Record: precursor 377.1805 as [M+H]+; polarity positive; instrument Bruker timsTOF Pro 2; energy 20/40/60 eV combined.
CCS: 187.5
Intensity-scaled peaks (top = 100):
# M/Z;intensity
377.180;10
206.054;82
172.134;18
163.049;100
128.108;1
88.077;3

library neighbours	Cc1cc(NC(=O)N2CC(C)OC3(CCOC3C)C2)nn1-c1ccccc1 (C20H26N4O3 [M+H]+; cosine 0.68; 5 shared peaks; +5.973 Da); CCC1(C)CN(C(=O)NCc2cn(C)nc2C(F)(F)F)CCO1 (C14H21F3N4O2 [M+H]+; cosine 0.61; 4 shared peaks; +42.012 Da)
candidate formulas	C9H23F3N10OS (+0.8 ppm), C12H29ClN4O7 (+2.0 ppm), C16H23F3N4O3 (+2.7 ppm), C22H24N4S (+2.8 ppm), C9H20F4N10O2 (+6.8 ppm); 87 CHNOPSFCl formulas within 10 ppm
formula	C16H23F3N4O3
smiles	CC1CN(C(=O)NCc2nccn2CC(F)(F)F)CC2(CCOC2C)O1
